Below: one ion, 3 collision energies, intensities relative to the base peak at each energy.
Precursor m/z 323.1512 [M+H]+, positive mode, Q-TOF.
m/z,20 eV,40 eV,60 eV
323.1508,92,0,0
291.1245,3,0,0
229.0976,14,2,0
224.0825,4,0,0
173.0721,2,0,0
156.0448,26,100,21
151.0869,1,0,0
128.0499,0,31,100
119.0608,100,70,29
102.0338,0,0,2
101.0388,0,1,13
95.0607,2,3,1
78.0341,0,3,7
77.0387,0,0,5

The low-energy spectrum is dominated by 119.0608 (C7H7N2+), the high-energy spectrum by 128.0499 (C9H6N+).
Q: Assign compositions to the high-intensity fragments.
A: 229.0976 C13H13N2O2+; 156.0448 C10H6NO+; 128.0499 C9H6N+; 119.0608 C7H7N2+
Q: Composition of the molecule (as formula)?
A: C18H18N4O2
Q: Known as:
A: 6-[(4R)-2-(1H-imidazol-2-yl)-4-methoxypyrrolidine-1-carbonyl]quinoline
Q: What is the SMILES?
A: COC1CC(c2ncc[nH]2)N(C(=O)c2ccc3ncccc3c2)C1
